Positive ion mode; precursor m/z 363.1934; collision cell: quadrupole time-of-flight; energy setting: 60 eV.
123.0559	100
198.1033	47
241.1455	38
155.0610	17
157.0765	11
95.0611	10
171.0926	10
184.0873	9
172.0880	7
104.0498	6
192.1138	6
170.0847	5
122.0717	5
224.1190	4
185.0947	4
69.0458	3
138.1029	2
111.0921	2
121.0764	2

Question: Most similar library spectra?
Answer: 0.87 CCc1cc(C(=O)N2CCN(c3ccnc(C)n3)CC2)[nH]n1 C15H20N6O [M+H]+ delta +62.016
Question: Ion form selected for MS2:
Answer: [M+H]+
Question: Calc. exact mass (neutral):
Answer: 362.1855
Question: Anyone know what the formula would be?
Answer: C20H22N6O
Question: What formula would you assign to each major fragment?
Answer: 241.1455 C14H17N4+; 198.1033 C12H12N3+; 123.0559 C6H7N2O+
Question: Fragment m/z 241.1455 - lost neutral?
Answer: C6H6N2O
Question: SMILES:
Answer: Cc1[nH]nc(C(=O)N2CCN(c3ccnc(-c4ccccc4)n3)CC2)c1C
Question: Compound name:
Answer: 4-[4-(4,5-dimethyl-1H-pyrazole-3-carbonyl)piperazin-1-yl]-2-phenylpyrimidine
